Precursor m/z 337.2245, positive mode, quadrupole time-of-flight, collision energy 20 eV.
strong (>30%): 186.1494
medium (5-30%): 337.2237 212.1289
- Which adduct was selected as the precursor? [M+H]+
- Which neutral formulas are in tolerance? C16H33ClN2O3 (-2.2 ppm), C17H28N4O3 (+3.2 ppm), C15H30F2N4S (+3.9 ppm), C16H32O7 (+7.2 ppm), C14H30ClFN6 (-9.6 ppm); 18 CHNOPSFCl formulas within 10 ppm
- Determine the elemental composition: C17H28N4O3
- Interpreted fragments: 212.1289 C11H18NO3+; 186.1494 C10H20NO2+
- What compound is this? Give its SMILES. c1nn(C)cc1CCNC(=O)N(CC1CCCO1)CC1CCCO1
